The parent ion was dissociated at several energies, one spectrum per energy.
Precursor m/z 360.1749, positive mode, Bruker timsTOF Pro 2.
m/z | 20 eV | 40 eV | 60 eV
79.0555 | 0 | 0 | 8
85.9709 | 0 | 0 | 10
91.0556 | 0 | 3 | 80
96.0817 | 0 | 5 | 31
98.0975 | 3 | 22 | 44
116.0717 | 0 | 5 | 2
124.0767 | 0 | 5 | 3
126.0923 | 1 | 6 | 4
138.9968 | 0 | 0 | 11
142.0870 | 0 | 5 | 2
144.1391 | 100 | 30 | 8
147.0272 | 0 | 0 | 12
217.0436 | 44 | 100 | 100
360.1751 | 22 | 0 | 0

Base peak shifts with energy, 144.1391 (C8H18NO+) first, then 217.0436 (C11H9N2OS+) at the top of the ramp.
{"adduct": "[M+H]+", "fragments": "217.0436 C11H9N2OS+; 144.1391 C8H18NO+; 138.9968 C5H3N2OS+; 98.0975 C6H12N+; 96.0817 C6H10N+; 91.0556 C7H7+", "formula": "C19H25N3O2S", "smiles": "C(c1ccccc1)c1cnc(NC(=O)N2CCCC(COCC)C2)s1"}
